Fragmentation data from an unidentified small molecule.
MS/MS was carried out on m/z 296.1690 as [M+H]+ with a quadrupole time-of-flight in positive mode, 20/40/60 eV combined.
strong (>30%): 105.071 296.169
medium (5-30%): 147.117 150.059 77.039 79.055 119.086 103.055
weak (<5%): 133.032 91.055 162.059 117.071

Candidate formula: C16H25NO2S. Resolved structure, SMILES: Cc1cccc(C(C)(C)CNC2CCCS(=O)(=O)C2)c1.
